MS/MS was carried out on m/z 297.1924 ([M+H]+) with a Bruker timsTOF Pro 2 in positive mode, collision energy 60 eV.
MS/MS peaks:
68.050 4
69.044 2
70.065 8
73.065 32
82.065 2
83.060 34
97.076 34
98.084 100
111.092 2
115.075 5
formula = C14H24N4O3
fragments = 98.084 C5H10N2+, 97.076 C5H9N2+, 83.060 C4H7N2+, 73.065 C4H9O+, 70.065 C4H8N+
name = methyl 3-methyl-4-[4-methyl-3-(3-methyl-1,2,4-oxadiazol-5-yl)piperazin-1-yl]butanoate
smiles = COC(=O)CC(C)CN1CCN(C)C(c2nc(C)no2)C1
